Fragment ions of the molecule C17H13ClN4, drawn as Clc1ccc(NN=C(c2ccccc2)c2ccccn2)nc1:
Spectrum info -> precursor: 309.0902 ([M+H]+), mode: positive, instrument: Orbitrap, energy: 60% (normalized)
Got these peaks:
51.0230:61|53.0387:38|77.0386:107 [C6H5+]|78.0339:110 [C5H4N+]|79.0417:264 [C5H5N+]|80.0495:112 [C5H6N+]|95.0370:64|95.0492:498|96.0445:501|101.0028:309|105.0448:127 [C6H5N2+]|127.0060:48 [C5H4ClN2+]|128.0137:1000 [C5H5ClN2+]|167.0735:23|168.0812:38|181.0765:231 [C12H9N2+]|230.0487:69 [C12H9ClN3+]
